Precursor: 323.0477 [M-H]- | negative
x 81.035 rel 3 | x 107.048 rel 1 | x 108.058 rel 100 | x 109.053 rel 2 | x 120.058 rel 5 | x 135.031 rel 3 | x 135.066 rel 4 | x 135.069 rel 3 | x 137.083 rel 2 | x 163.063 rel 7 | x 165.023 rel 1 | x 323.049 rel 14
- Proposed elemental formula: C14H14Cl2N4O
- Annotation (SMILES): Cc1ccc(C(=O)N2CCC(c3nnc[nH]3)C2)c(Cl)c1Cl
- Which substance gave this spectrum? 3-[1-(2,3-dichloro-4-methylbenzoyl)pyrrolidin-3-yl]-4H-1,2,4-triazole
- Instrument: Bruker timsTOF Pro 2
- Which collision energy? 40 eV
- CCS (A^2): 175.4
